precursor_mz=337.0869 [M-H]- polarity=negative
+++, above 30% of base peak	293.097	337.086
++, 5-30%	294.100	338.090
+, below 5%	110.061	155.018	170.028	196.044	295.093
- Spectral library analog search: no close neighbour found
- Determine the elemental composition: C15H18N2O5S
- Which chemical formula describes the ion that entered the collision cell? C15H17N2O5S-
- Peak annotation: 293.097 C14H17N2O3S-, 170.028 C7H8NO2S-, 110.061 C6H8NO-
- What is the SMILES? Cc1cc(S(=O)(=O)N2CC(N3CCCC3=O)C2)ccc1C(=O)O
- What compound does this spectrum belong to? 2-methyl-4-{[3-(2-oxopyrrolidin-1-yl)azetidin-1-yl]sulfonyl}benzoic acid
- Instrument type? Bruker timsTOF Pro 2
- Which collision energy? 20 eV
- CCS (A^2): 174.2
